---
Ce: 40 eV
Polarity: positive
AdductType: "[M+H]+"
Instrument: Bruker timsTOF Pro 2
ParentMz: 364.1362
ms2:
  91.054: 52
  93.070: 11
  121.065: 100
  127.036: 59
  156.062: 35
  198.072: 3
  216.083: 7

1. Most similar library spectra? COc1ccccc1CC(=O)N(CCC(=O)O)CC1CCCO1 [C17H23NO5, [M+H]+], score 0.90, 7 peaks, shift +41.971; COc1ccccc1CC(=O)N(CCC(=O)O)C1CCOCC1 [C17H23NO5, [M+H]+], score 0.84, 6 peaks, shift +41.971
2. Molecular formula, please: C19H19F2NO4
3. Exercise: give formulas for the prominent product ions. 216.083 C10H12F2NO2+; 156.062 C8H8F2N+; 127.036 C7H5F2+; 121.065 C8H9O+; 93.070 C7H9+; 91.054 C7H7+
4. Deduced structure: COc1ccccc1CC(=O)N(CCC(=O)O)Cc1cccc(F)c1F
